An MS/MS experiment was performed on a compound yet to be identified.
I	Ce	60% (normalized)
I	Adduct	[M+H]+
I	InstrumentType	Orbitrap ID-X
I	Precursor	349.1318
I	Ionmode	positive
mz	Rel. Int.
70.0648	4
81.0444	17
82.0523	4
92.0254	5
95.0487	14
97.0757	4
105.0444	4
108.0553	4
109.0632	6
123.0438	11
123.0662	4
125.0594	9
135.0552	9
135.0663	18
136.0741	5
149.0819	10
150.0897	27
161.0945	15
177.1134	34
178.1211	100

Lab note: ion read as [M+H]+, so M = 349.1318 - 1.0073 = 348.1245 Da.
Accurate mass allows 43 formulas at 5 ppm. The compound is C16H20N4O3S (-3.1 ppm, 9 rings plus double bonds).
Fragment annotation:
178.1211 C9H14N4+, loss of C7H7O3S
177.1134 C9H13N4+, loss of C7H8O3S
150.0897 C7H10N4+, loss of C9H11O3S
135.0663 C6H7N4+, loss of C10H14O3S
81.0444 C4H5N2+, loss of C12H16N2O3S
Substructure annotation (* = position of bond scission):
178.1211 *NCc1ccnc(N2CCCC2)n1
177.1134 *NCc1ccnc(N2CCCC2)n1
81.0444 *c1ccnc(*)n1
The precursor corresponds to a C16H20N4O3S species with structure COc1ccc(S(=O)(=O)NCc2ccnc(N3CCCC3)n2)cc1.
